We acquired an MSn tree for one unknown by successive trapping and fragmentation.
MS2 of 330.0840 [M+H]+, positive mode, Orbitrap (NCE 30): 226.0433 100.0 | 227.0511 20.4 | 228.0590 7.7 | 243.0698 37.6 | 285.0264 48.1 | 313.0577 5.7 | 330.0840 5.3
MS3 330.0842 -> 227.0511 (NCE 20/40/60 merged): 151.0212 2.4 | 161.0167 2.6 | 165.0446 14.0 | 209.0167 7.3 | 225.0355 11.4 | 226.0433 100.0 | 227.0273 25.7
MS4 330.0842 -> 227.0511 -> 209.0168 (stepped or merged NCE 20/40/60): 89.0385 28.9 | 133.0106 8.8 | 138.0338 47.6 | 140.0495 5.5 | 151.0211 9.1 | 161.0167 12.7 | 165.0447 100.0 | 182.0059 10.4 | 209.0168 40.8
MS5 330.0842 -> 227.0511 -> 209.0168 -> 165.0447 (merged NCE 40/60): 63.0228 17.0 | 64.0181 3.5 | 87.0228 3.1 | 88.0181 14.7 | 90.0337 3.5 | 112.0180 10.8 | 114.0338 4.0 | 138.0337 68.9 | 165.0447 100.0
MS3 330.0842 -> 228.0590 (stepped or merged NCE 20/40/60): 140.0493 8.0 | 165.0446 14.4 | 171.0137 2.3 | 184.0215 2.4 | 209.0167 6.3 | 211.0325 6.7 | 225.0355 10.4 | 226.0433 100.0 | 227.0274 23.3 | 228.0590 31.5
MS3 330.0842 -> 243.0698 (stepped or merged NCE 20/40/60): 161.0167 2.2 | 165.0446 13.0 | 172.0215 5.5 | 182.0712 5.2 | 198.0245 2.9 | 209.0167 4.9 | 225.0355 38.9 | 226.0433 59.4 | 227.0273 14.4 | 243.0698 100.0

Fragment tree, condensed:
C15H16N5S2+ -(C3H7N2S)-> C12H9N3S+ -(H4N)-> C12H5N2S+ -(CS)-> C11H5N2+
C15H16N5S2+ -(C3H6N2S)-> C12H10N3S+
C15H16N5S2+ -(C3H5NS)-> C12H11N4S+
Write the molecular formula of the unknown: C15H15N5S2. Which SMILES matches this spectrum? CCNC(=S)NNc1ncnc2scc(-c3ccccc3)c12.
